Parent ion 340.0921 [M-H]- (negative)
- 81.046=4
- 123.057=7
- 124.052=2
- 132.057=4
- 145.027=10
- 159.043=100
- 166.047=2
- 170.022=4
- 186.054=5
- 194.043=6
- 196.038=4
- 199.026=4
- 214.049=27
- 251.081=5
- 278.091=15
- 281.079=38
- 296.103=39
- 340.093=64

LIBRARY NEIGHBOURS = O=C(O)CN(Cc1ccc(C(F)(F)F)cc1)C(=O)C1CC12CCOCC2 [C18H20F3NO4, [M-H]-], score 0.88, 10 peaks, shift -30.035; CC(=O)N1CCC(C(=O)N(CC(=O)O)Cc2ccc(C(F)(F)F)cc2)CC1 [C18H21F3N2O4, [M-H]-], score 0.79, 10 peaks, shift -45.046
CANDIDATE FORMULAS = C15H14F3N3O3 (+1.9 ppm), C21H15N3S (+2.1 ppm), C13H25ClNO3PS (+3.7 ppm), C18H13F2N3O2 (+5.3 ppm); 81 CHNOPSFCl formulas within 10 ppm
FORMULA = C15H14F3N3O3
NEUTRAL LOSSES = CO2 (carbon dioxide) to 296.103
SMILES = Cn1nccc1C(=O)N(CC(=O)O)Cc1ccc(C(F)(F)F)cc1
INSTRUMENT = Bruker timsTOF Pro 2
COLLISION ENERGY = stepped 20/40/60 eV
CCS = 176.7
